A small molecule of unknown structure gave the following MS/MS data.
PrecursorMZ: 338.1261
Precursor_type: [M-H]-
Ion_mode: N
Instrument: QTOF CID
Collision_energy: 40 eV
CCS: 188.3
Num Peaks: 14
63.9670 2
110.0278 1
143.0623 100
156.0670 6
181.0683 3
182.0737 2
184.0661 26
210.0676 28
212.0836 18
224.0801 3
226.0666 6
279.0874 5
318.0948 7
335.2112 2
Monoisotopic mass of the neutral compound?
339.1331
Ion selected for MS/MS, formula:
C17H16N5O3-
Top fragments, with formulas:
212.0836 C12H10N3O-, 210.0676 C12H8N3O-, 143.0623 C9H7N2-
Deduce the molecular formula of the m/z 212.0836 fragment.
C12H10N3O-
Which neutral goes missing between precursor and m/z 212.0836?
C5H6N2O2
MolecularFormula:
C17H17N5O3
Rings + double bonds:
12
Which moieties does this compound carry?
amide; benzene ring; morpholine; pyrazole
Any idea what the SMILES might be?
Cc1noc(C2COCCN2C(=O)c2cc(-c3ccccc3)[nH]n2)n1
